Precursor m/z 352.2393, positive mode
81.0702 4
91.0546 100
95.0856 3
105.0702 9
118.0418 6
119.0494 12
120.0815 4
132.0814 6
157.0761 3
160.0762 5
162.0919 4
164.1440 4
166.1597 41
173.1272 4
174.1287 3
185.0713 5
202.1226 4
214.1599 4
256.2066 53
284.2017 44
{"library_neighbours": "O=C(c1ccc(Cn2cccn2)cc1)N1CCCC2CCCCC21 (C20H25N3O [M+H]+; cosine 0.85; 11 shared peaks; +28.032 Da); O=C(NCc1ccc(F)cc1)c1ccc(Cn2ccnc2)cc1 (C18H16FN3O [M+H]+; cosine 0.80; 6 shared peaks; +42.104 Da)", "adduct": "[M+H]+", "candidate_formulas": "C14H31ClFN7 (+1.9 ppm), C22H29N3O (+2.7 ppm), C12H27F2N9O (+3.9 ppm), C19H33N3OS (-6.9 ppm); 17 CHNOPSFCl formulas within 10 ppm", "formula": "C22H29N3O", "fragments": "284.2017 C19H26NO+; 256.2066 C18H26N+; 91.0546 C7H7+", "rdbe": "10", "smiles": "CC1CCN(C(=O)c2ccc(Cn3cccn3)cc2)CC12CCCCC2", "instrument": "Bruker timsTOF Pro 2", "collision_energy": "40 eV", "ccs": "186.6"}
